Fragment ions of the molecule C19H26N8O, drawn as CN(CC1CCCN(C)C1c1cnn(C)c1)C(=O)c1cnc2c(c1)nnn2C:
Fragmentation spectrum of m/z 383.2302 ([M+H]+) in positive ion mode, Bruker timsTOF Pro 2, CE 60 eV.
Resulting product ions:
TALL: 95.0611 [C5H7N2+]; 105.0454 [C6H5N2+]; 133.0407; 135.0924 [C8H11N2+]
MEDIUM: 77.0389 [C6H5+]; 78.0340 [C5H4N+]; 79.0548 [C6H7+]; 94.0658 [C6H8N+]; 106.0296; 106.0655 [C7H8N+]; 107.0736 [C7H9N+]; 108.0818 [C7H10N+]; 110.0972 [C7H12N+]; 119.0613 [C7H7N2+]; 120.0686 [C7H8N2+]; 161.0459 [C7H5N4O+]
CCS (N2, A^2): 198.5
